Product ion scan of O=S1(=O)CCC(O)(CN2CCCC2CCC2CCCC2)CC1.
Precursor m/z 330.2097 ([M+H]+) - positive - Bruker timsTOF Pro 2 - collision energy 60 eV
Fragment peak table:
| m/z | rel. int. | ion |
|---|---|---|
| 77.0391 | 32 | C6H5+ |
| 79.0548 | 72 | C6H7+ |
| 81.0703 | 100 | C6H9+ |
| 82.0666 | 35 | C5H8N+ |
| 94.0655 | 35 | C6H8N+ |
| 95.0732 | 34 | C6H9N+ |
| 95.0859 | 30 | C7H11+ |
| 110.0969 | 29 | C7H12N+ |
CCS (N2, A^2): 186.6
